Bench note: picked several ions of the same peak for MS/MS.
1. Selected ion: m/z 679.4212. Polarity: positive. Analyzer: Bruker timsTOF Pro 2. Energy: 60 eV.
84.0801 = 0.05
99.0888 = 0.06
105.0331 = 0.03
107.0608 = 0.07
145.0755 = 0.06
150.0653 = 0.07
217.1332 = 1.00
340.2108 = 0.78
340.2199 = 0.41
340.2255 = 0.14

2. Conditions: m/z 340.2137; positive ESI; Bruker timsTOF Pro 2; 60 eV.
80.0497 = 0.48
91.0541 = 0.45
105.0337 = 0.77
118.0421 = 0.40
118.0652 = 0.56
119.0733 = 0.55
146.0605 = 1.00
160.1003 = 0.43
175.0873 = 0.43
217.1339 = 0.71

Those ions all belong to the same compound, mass 339.2070 from 679.4212 as [2M+H]+, 339.2064 from 340.2137 as [M+H]+.
What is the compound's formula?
C19H25N5O
Label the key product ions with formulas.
from the [2M+H]+ precursor, 340.2108 C19H26N5O+; 217.1332 C13H17N2O+; 150.0653 C7H8N3O+; 145.0755 C9H9N2+; 107.0608 C6H7N2+
Connectivity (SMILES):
CCN1CCN(c2ccc(C(=O)N3CCc4[nH]ncc4C3)cc2)CC1
